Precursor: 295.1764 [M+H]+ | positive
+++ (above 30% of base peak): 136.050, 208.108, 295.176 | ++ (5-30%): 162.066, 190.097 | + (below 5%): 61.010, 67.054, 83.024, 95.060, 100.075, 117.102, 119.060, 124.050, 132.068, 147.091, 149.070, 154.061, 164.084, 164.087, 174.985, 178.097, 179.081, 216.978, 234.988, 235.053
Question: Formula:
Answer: C14H22N4O3
Question: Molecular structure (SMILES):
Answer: Cn1nc(C2CCCOC2)cc1NC(=O)N1CCCCO1
Question: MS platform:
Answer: Orbitrap ID-X
Question: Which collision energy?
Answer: stepped or merged NCE 20/30/60
